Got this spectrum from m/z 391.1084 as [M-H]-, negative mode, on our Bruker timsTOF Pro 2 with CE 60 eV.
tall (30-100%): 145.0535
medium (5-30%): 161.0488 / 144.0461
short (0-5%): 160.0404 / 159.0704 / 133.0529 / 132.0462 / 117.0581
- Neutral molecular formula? C17H20N4O5S
- Fragmentation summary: 144.0461 C9H6NO-
- What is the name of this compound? 6-{[2-(5-ethyl-1,3,4-oxadiazol-2-yl)morpholin-4-yl]sulfonyl}-1,2,3,4-tetrahydroquinolin-2-one
- Top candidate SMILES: CCc1nnc(C2CN(S(=O)(=O)c3ccc4c(c3)CCC(=O)N4)CCO2)o1
